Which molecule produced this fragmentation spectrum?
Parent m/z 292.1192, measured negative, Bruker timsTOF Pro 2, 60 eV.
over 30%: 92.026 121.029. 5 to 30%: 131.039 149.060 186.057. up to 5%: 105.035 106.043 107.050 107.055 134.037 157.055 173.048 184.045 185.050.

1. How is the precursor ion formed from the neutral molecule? [M-H]-
2. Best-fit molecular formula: C15H19NO5
3. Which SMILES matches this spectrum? COc1ccc(C(=O)NC(C)(C(=O)O)C2CC2)c(OC)c1
